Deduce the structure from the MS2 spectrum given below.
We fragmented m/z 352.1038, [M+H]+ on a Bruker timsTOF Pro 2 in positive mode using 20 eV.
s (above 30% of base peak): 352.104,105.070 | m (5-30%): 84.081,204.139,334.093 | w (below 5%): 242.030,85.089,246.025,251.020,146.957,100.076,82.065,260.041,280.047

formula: C17H21NO3S2
smiles: C1CC(OCc2ccccc2C)CCN1S(=O)(=O)c1ccsc1
